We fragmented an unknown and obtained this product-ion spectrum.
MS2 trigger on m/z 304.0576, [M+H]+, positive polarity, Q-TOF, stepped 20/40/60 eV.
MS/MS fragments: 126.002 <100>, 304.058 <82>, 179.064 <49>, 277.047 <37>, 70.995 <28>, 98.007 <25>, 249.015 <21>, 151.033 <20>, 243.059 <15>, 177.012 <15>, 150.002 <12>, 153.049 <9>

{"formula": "C14H13N3OS2", "smiles": "CCN(C(=O)c1scnc1C)c1nc2ccccc2s1", "name": "N-(1,3-benzothiazol-2-yl)-N-ethyl-4-methyl-1,3-thiazole-5-carboxamide"}
